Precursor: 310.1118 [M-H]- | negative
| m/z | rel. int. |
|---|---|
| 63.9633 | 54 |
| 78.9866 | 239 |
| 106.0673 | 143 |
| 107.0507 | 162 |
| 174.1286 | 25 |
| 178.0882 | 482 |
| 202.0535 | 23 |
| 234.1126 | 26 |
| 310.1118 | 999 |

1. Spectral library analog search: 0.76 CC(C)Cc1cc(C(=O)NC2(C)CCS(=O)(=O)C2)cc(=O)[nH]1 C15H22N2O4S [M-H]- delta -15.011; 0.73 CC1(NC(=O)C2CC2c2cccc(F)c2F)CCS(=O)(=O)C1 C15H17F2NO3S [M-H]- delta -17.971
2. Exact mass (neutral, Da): 311.1191
3. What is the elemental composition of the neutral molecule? C15H21NO4S
4. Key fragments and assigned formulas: 178.0882 C10H12NO2-, 107.0507 C7H7O-, 106.0673 C7H8N-, 78.9866 CH3O2S-, 63.9633 O2S-
5. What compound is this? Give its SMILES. Cc1cccc(OC(C)C(=O)NC2(C)CCS(=O)(=O)C2)c1
6. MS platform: Bruker timsTOF Pro 2
7. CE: 20 eV
8. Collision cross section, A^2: 171.7
